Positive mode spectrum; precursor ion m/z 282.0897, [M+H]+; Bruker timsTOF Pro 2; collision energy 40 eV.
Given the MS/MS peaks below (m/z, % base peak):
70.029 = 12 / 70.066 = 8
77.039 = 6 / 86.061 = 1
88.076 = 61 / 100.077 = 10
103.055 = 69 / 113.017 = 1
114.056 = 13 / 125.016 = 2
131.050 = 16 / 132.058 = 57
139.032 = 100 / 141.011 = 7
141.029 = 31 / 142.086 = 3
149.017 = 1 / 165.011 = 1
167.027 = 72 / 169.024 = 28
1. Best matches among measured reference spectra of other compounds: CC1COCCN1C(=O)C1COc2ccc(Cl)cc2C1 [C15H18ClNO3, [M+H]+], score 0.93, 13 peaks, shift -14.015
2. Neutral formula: C14H16ClNO3
3. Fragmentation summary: 167.027 C9H8ClO+; 139.032 C8H8Cl+; 131.050 C9H7O+; 103.055 C8H7+; 88.076 C4H10NO+
4. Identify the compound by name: 4-(6-chloro-3,4-dihydro-2H-1-benzopyran-3-carbonyl)morpholine
5. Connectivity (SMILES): O=C(C1COc2ccc(Cl)cc2C1)N1CCOCC1
